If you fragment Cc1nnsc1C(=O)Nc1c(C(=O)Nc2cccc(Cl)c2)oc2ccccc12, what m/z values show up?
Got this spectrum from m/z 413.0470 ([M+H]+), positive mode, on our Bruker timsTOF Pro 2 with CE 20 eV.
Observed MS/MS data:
- +++ (30-100%): 232.0435; 286.0286; 313.0378
- ++ (5-30%): 98.9902; 199.0634; 230.0276; 258.0227; 413.0479
